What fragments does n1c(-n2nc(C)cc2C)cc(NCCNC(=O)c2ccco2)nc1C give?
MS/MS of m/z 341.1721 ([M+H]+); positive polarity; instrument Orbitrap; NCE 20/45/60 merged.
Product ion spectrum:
over 30% | 95.0125 138.0548 204.1244 341.1718
5 to 30% | 97.0758 230.1403 323.1616
up to 5% | 67.0288
